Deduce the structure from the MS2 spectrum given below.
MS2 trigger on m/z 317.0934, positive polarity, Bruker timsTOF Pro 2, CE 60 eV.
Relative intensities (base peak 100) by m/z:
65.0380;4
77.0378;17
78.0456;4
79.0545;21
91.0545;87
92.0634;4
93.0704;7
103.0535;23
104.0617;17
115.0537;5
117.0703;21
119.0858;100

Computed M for [M+Na]+: 317.0934 - 22.9892 = 294.1042
Formula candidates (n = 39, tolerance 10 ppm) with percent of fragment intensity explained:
C22H14O -1.0 ppm, 100%
C14H18N2O3S +1.2 ppm, 100%
C17H14F4 +3.5 ppm, 100%
C14H18N2O3S or C22H14O? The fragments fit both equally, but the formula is C14H18N2O3S (+1.2 ppm, RDBE 7).
Breaking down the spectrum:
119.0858 C9H11+, loss of C5H7N2NaO3S
117.0703 C9H9+, loss of C5H9N2NaO3S
104.0617 C8H8+, loss of C6H10N2NaO3S
103.0535 C8H7+, loss of C6H11N2NaO3S
93.0704 C7H9+, loss of C7H9N2NaO3S
91.0545 C7H7+, loss of C7H11N2NaO3S; benzyl/tropylium
77.0378 C6H5+, loss of C8H13N2NaO3S; phenyl
Rough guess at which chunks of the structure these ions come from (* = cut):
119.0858 *Cc1cc(C)ccc1C
117.0703 *Cc1cc(C)ccc1C
104.0617 *c1cc(C)ccc1C
103.0535 *c1cc(C)ccc1C
Structure: Cc1ccc(C)c(CS(=O)(=O)C(C)c2nnc(C)o2)c1 (C14H18N2O3S).
